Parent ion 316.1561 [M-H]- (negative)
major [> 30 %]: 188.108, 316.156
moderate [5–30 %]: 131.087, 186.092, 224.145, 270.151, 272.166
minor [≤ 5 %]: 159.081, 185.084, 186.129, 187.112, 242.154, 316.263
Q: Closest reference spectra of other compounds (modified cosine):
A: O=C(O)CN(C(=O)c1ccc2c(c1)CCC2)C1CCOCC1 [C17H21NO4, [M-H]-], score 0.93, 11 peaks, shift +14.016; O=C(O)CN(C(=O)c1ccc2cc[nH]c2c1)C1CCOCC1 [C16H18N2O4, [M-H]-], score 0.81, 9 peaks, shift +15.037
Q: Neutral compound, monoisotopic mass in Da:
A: 317.1627
Q: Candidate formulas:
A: C18H23NO4 (+2.1 ppm), C8H24FN7O3S (-3.7 ppm), C8H22ClF2N9 (-6.6 ppm); 26 CHNOPSFCl formulas within 10 ppm
Q: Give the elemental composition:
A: C18H23NO4
Q: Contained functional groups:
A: carboxylic acid; amide; benzene ring
Q: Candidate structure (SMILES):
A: O=C(O)CN(C(=O)c1ccc2c(c1)CCCC2)C1CCOCC1
Q: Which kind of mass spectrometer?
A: Bruker timsTOF Pro 2
Q: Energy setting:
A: stepped 20/40/60 eV
Q: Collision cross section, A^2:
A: 185.0
